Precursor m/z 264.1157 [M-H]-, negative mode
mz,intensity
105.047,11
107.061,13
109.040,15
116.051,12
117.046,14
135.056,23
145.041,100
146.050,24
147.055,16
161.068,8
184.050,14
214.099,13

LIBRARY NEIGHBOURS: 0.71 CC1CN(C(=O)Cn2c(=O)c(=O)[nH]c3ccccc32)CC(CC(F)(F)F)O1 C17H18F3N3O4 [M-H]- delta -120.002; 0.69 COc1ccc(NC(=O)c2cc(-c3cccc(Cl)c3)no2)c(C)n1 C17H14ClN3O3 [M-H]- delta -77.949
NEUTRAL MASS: 265.1227
FORMULA: C13H16FN3O2
GROUPS: alcohol; tertiary amine; pyrrolidine; furan; pyrazole
SMILES: OCC1CC(F)CN1Cc1ccc(-c2ccn[nH]2)o1
INSTRUMENT: Bruker timsTOF Pro 2
COLLISION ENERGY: 40 eV
CCS: 159.2
